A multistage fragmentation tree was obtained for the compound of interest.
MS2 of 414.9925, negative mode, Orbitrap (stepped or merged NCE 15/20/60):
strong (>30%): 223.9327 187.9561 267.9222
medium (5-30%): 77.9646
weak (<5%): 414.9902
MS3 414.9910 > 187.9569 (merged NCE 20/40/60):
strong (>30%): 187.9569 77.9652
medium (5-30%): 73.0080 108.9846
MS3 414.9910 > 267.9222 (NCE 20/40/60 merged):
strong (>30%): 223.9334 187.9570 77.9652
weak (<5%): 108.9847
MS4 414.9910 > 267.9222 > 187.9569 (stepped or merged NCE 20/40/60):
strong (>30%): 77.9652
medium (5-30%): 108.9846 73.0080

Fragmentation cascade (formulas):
C16H13Cl2N2O5S- -(C10H10ClNO3)-> C6H3ClNO2S-
C16H13Cl2N2O5S- -(C9H9NO)-> C7H4Cl2NO4S- -(CHClO2)-> C6H3ClNO2S-
Question: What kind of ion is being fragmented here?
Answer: [M-H]-
Question: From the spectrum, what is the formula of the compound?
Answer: C16H14Cl2N2O5S
Question: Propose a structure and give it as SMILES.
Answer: c1(Cl)cc(Cl)c(C(=O)OCCNC(=O)c2ccccc2)cc1S(N)(=O)=O
